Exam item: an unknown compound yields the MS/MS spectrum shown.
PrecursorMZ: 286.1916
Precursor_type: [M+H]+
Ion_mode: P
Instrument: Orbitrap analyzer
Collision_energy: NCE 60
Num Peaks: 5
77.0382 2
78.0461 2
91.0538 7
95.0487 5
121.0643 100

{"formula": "C17H23N3O", "groups": "methoxy, tertiary amine, benzene ring, pyridine", "name": "Mepyramine", "smiles": "COc1ccc(CN(CCN(C)C)c2ccccn2)cc1"}
